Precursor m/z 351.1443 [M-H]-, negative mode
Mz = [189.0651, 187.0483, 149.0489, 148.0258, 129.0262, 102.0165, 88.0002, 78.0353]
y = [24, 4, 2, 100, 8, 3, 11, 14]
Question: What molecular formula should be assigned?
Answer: C17H19F3N4O
Question: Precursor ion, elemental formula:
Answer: C17H18F3N4O-
Question: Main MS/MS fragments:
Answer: 189.0651 C8H8F3N2-; 148.0258 C5H3F3N2-; 78.0353 C5H4N-
Question: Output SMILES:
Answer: CCc1cnccc1C(=O)NCC1CCc2nc(C(F)(F)F)cn2C1
Question: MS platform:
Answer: Bruker timsTOF Pro 2
Question: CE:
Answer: 60 eV
Question: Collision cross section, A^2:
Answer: 184.8
